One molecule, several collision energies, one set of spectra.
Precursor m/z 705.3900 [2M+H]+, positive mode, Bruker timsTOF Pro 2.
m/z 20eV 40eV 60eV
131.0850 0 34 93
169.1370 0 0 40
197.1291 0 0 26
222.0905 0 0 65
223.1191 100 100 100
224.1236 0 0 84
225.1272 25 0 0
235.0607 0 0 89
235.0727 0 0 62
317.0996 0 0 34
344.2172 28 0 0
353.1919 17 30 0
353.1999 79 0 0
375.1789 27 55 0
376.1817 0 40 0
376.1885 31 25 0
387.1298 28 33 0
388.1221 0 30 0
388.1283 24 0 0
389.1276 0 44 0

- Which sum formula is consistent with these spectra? C20H24N4O2
- Putative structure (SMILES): O=C(c1cn(C2CCOC2)nn1)N(C1CC1)C1CCCc2ccccc21
- Chemical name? N-cyclopropyl-1-(oxolan-3-yl)-N-(1,2,3,4-tetrahydronaphthalen-1-yl)-1H-1,2,3-triazole-4-carboxamide
